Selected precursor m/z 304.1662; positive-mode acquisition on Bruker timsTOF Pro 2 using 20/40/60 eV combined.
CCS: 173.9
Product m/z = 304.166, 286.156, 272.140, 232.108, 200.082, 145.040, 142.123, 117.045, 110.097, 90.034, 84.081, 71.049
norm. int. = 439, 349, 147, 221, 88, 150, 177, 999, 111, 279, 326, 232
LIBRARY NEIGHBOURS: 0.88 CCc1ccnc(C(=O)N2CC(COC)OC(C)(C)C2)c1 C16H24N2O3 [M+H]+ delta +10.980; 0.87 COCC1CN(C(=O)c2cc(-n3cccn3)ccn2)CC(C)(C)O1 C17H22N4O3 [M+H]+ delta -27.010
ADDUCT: [M+H]+
FORMULA: C16H21N3O3
PRECURSOR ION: C16H22N3O3+
FRAGMENTS: 286.156 C16H20N3O2+, 232.108 C12H14N3O2+, 145.040 C8H5N2O+, 142.123 C8H16NO+, 117.045 C7H5N2+, 90.034 C6H4N+, 84.081 C5H10N+, 71.049 C4H7O+
NEUTRAL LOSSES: H2O (water) to 286.156
SMILES: COCC1CN(C(=O)c2ccc(C#N)c(C)n2)CC(C)(C)O1
